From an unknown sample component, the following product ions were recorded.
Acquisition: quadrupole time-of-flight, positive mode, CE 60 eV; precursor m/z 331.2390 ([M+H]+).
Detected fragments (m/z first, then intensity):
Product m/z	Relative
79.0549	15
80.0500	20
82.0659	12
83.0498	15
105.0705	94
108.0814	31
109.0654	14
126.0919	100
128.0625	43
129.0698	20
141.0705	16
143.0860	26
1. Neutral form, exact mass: 330.2307
2. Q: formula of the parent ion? C20H31N2O2+
3. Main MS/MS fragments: 143.0860 C11H11+; 141.0705 C11H9+; 128.0625 C10H8+; 126.0919 C7H12NO+; 108.0814 C7H10N+; 105.0705 C8H9+; 83.0498 C5H7O+; 80.0500 C5H6N+
4. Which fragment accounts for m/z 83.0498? C5H7O+
5. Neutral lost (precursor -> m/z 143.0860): C9H20N2O2
6. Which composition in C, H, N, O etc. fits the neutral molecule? C20H30N2O2
7. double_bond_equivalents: 7
8. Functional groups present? amide, secondary amine, benzene ring, piperidine
9. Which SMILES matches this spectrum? Cc1ccccc1C1(CNC(=O)CC2CCCNC2)CCOCC1
